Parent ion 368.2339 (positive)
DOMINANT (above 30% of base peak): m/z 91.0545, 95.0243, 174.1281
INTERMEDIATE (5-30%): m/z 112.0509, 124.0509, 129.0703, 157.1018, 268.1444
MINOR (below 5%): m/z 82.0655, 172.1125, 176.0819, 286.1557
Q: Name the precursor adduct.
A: [M+H]+
Q: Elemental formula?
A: C22H29N3O2
Q: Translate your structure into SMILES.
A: O=C(c1ccn(C2CCCCC2)n1)N1CCCC(CO)(c2ccccc2)C1
Q: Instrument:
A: Bruker timsTOF Pro 2
Q: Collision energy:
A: 40 eV
Q: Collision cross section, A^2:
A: 188.8
